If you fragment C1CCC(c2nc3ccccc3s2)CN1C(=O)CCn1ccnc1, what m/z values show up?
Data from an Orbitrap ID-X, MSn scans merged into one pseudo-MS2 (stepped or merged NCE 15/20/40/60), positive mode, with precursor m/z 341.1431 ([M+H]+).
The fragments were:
intense (above 30% of base peak):
202.069 / 273.106 / 341.143
moderate (5-30%):
55.018 / 70.065 / 84.081 / 148.022 / 162.037 / 173.029 / 174.037 / 186.037 / 187.045 / 188.053 / 190.069 / 200.053 / 245.074 / 323.133
faint (below 5%):
136.022 / 176.053 / 228.048
